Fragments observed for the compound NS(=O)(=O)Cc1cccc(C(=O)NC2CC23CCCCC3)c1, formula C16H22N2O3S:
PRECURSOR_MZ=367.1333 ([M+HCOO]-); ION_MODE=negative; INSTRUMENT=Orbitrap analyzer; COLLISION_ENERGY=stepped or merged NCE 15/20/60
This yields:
M/Z        height     label
61.9701    7          NOS-
63.9620    5          O2S-
64.9698    5          HO2S-
78.9728    66         HNO2S-
79.9807    2          H2NO2S-
93.9599    5
321.1278   100        C16H21N2O3S-
